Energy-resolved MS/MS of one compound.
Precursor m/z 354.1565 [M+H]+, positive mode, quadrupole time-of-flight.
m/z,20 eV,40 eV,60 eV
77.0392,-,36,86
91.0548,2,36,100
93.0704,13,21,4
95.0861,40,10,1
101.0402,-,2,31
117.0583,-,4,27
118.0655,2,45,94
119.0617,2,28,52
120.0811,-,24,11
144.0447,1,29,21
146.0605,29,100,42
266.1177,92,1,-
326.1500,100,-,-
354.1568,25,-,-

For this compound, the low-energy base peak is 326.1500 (C18H20N3O3+) and the high-energy base peak is 91.0548 (C7H7+).
Fragments: 326.1500 C18H20N3O3+; 266.1177 C17H16NO2+; 146.0605 C9H8NO+; 144.0447 C9H6NO+; 120.0811 C8H10N+; 119.0617 C7H7N2+; 118.0655 C8H8N+; 117.0583 C8H7N+
Formula: C18H19N5O3
Smiles: C#CCCC1(CCC(=O)Nc2ccc(C3CC(=O)NC(=O)N3)cc2)N=N1
